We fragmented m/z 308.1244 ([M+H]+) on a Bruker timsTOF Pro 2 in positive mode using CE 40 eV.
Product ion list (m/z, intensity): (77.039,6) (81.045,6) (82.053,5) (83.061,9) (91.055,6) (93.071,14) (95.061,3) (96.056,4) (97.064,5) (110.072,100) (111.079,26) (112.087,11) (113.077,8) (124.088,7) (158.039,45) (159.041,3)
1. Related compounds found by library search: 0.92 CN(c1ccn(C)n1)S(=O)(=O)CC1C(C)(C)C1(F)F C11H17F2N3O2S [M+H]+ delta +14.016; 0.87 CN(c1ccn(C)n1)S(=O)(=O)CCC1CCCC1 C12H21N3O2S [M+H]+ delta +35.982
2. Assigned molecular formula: C12H19F2N3O2S
3. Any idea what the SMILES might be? CN(c1ccn(C)n1)S(=O)(=O)CC1CCCCC1(F)F
